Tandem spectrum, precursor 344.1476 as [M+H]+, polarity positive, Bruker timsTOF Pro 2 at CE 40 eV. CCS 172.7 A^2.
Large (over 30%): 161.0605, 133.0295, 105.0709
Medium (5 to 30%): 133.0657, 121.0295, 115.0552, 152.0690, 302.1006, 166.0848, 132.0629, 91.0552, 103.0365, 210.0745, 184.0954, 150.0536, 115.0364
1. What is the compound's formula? C17H20F3NO3
2. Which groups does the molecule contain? amide; methoxy; benzene ring; piperidine; trifluoromethyl
3. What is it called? 4-methoxy-1-[2-(prop-2-en-1-yloxy)benzoyl]-4-(trifluoromethyl)piperidine
4. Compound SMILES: C=CCOc1ccccc1C(=O)N1CCC(OC)(C(F)(F)F)CC1
